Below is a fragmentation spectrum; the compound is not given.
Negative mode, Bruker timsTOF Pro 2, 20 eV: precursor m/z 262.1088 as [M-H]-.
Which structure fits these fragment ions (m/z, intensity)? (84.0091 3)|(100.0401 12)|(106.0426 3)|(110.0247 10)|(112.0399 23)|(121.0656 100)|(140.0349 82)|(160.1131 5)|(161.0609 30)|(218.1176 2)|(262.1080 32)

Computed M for [M-H]-: 262.1088 + 1.0073 = 263.1161
There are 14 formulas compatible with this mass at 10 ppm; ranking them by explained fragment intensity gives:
C14H17NO4 +1.2 ppm, 100%
C8H18N5O3P +5.1 ppm, 100%
C7H14FN7O3 +7.1 ppm, 100%
C9H18ClN5O2 +4.5 ppm, 98%
C11H18FNO5 -3.1 ppm, 87%
Tie-break: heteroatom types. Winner C14H17NO4 (+1.2 ppm, RDBE 7); runner-up C8H18N5O3P needs more element kinds.
Explained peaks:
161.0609 C10H9O2-, loss of C4H7NO2
160.1131 C11H14N-, loss of C3H2O4
140.0349 C6H6NO3-, loss of C8H10O
121.0656 C8H9O-, loss of C6H7NO3
112.0399 C5H6NO2-, loss of C9H10O2
110.0247 C5H4NO2-, loss of C9H12O2
100.0401 C4H6NO2-, loss of C10H10O2
Substructures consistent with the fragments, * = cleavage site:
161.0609 *C(=O)COc1ccccc1CC
140.0349 *CC(=O)NC1(C(=O)O)CC1
121.0656 *Oc1ccccc1CC
110.0247 *C(=O)NC1(C(*)=O)CC1
Confirmed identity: 1-[2-(2-ethylphenoxy)acetamido]cyclopropane-1-carboxylic acid, C14H17NO4, c1cccc(CC)c1OCC(=O)NC1(C(=O)O)CC1
Remember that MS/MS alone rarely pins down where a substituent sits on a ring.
